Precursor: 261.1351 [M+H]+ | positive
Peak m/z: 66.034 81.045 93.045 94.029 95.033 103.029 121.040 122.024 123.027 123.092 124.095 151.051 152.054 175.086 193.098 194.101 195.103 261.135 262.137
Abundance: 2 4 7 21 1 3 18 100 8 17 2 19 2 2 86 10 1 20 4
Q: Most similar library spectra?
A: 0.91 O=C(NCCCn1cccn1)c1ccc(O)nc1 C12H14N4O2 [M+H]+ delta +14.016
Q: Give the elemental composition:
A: C13H16N4O2
Q: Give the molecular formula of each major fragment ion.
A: 193.098 C10H13N2O2+; 151.051 C7H7N2O2+; 123.092 C7H11N2+; 122.024 C6H4NO2+; 121.040 C6H5N2O+; 94.029 C5H4NO+; 93.045 C5H5N2+; 81.045 C4H5N2+
Q: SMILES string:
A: CC(CNC(=O)c1cccnc1O)Cn1cccn1
Q: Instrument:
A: Bruker timsTOF Pro 2
Q: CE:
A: 20/40/60 eV combined
Q: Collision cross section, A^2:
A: 156.2
